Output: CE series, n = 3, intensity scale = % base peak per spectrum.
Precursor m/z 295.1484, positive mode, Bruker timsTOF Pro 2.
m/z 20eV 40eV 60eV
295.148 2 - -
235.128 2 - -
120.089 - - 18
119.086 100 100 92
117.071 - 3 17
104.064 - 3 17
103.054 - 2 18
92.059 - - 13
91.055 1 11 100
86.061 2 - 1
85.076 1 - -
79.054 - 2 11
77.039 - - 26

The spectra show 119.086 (C9H11+) as the strongest signal at low energy, with 91.055 (C7H7+) taking its place at high energy.
ADDUCT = [M+H]+
FORMULA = C15H22N2O2S
SMILES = CC(=O)NCCNC(=O)CSCc1cc(C)ccc1C
